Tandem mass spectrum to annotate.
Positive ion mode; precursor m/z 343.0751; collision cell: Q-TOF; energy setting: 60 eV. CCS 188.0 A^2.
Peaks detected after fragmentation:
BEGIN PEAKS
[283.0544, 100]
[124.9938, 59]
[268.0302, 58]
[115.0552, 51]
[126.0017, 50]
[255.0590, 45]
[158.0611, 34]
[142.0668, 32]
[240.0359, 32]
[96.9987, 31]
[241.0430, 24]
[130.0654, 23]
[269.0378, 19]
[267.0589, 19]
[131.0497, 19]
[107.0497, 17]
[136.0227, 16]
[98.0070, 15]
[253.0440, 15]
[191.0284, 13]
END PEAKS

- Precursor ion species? [M+H]+
- What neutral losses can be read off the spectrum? C2H4O2 (acetic acid) to 283.0544
- What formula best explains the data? C17H14N2O4S
- Give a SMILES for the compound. CC(=Cc1ccc(OCC(=O)O)cc1)c1nc2sccc2c(=O)[nH]1
